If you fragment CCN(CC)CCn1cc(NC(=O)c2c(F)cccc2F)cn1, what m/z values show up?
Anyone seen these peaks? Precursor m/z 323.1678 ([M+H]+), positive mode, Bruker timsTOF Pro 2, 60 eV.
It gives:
strong (>30%): 72.0809 [C4H10N+] 100.1123 [C6H14N+]
medium (5-30%): 141.0145 [C7H3F2O+]
weak (<5%): 70.0655 [C4H8N+] 86.0965 [C5H12N+] 113.0200 [C6H3F2+]
Ion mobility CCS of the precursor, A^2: 179.7
